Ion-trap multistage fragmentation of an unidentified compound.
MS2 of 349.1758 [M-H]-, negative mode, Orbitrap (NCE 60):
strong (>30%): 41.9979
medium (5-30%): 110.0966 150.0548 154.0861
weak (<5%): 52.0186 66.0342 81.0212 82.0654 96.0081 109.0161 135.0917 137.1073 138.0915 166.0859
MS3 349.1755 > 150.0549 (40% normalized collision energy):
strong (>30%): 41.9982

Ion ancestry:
C18H25N2O5- -(C10H17NO3)-> C8H8NO2-
Molecular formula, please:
C18H26N2O5
Predicted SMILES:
COC(=O)C(CC(C)C)NC(=O)CCNC(=O)c1cccc(OC)c1
